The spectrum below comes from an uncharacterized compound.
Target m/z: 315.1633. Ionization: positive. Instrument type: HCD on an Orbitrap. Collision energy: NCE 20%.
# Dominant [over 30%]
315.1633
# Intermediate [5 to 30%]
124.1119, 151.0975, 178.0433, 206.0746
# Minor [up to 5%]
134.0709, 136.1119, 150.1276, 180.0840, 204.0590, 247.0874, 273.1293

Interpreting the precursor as [M+H]+ gives M = 315.1633 - 1.0073, i.e. 314.1560 Da.
Tolerance 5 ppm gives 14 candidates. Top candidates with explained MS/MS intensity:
C16H24ClFN2O -0.3 ppm, 80%
C17H22N4S -1.6 ppm, 97%
C11H21F3N4O3 -1.8 ppm, 68%
C12H25F2N2O3P -3.4 ppm, 68%
Since C17H22N4S explains more fragment intensity than any rival, it was chosen (-1.6 ppm, RDBE 9).
Which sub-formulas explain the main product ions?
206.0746 C10H12N3S+, loss of C7H11N
178.0433 C8H8N3S+, loss of C9H15N
150.1276 C10H16N+, loss of C7H7N3S
136.1119 C9H14N+, loss of C8H9N3S
124.1119 C8H14N+, loss of C9H9N3S
Structural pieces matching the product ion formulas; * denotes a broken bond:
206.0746 *C1CN(c2ncnc3c(C)csc23)C1
150.1276 *CC(C*)N1CC2CCCC2C1
124.1119 *C(*)N1CC2CCCC2C1
Structure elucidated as Cc1csc2c(N3CC(N4CC5CCCC5C4)C3)ncnc12; its formula is C17H22N4S.
Stereo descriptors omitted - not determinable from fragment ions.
